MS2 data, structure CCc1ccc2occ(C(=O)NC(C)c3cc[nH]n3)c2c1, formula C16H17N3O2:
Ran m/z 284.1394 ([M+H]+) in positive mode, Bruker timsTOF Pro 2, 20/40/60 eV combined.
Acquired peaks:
Large at m/z 95.0610, 173.0603.
Medium at m/z 115.0548, 130.0418, 91.0551, 190.0863, 102.0468.
Small at m/z 117.0703.
